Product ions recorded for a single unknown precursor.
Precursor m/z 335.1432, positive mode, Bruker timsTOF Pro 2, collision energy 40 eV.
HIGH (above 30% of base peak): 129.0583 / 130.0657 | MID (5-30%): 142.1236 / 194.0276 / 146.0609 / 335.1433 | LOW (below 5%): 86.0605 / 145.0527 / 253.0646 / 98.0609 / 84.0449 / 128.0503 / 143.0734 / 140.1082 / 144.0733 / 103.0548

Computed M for [M+H]+: 335.1432 - 1.0073 = 334.1359
Formula: C17H22N2O3S, +2.4 ppm, RDBE 8 (one of 63 candidates at 10 ppm).
Proposed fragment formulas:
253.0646 C11H13N2O3S+, loss of C6H10
194.0276 C9H8NO2S+, loss of C8H15NO
142.1236 C8H16NO+, loss of C9H7NO2S
130.0657 C9H8N+, loss of C8H15NO3S
129.0583 C9H7N+, loss of C8H16NO3S
86.0605 C4H8NO+, loss of C13H15NO2S
Result: 5-{[3-(2-methylpropyl)morpholin-4-yl]sulfonyl}quinoline | C17H22N2O3S | CC(C)CC1COCCN1S(=O)(=O)c1cccc2ncccc12
